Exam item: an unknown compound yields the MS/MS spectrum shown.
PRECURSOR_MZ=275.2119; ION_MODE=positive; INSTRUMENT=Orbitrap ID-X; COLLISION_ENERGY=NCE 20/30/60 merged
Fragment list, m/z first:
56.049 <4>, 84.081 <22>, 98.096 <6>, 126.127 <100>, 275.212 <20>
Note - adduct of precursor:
[M+H]+
Molecular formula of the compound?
C17H26N2O
Elucidated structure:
CCCN1CCCCC1C(=O)Nc1c(C)cccc1C
Name:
Ropivacaine
